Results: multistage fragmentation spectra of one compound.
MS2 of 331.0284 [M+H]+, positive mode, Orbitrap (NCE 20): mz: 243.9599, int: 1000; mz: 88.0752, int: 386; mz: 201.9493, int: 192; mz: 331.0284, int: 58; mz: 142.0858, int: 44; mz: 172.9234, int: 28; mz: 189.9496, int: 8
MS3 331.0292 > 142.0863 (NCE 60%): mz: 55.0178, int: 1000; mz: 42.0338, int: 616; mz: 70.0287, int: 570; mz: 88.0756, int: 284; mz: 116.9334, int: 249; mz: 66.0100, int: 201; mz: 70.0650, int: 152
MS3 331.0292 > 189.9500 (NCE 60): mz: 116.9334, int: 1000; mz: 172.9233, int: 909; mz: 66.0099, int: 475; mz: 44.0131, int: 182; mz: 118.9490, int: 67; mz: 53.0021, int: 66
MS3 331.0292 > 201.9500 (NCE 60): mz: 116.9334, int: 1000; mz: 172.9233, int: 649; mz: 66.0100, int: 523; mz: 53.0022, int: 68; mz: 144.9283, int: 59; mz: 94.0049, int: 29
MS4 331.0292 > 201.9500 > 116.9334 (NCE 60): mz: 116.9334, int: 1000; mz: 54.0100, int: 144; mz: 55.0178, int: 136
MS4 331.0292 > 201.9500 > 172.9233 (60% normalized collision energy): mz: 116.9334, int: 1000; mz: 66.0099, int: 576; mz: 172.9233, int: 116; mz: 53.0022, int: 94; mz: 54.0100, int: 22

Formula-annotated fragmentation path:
C12H16BrN2O4+ -(C5H4BrNO2)-> C7H12NO2+
C12H16BrN2O4+ -(C7H11NO2)-> C5H5BrNO2+
C12H16BrN2O4+ -(C6H11NO2)-> C6H5BrNO2+ -(C3H3NO2)-> C3H2Br+
C12H16BrN2O4+ -(C6H11NO2)-> C6H5BrNO2+ -(CH3N)-> C5H2BrO2+
1. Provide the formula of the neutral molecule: C12H15BrN2O4
2. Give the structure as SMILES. O=C(NCCC(=O)N1CCOCC1)c1ccc(Br)o1
